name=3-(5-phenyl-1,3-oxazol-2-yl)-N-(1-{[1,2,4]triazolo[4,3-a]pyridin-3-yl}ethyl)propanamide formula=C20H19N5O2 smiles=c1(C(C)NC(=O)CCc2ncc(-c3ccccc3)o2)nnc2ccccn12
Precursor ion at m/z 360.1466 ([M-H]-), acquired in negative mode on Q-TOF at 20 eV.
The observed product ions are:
91.030: 44; 118.041: 455; 189.081: 57; 214.073: 122; 214.078: 34; 215.083: 46; 227.084: 58; 227.094: 421; 360.148: 999
